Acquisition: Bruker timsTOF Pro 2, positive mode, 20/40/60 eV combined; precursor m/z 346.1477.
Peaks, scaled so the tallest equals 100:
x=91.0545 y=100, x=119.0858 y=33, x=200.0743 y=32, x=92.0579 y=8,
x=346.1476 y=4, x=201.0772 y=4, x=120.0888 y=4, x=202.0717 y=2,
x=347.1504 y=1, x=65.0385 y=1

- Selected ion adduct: [M+H]+
- Suggest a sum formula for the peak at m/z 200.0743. C9H14NO2S+
- Formula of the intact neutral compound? C19H23NO3S
- What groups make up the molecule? amide, sulfone, benzene ring
- What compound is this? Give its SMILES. CCC(C(=O)NCCS(=O)(=O)Cc1ccccc1)c1ccccc1
